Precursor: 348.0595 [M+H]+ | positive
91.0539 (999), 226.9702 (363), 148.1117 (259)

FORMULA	C17H18BrNO2
FRAGMENTS	226.9702 C9H8BrO2+, 148.1117 C10H14N+, 91.0539 C7H7+
SMILES	O=C(OCCN(C)Cc1ccccc1)c1cccc(Br)c1
INSTRUMENT	Orbitrap ID-X
COLLISION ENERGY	30% (normalized)
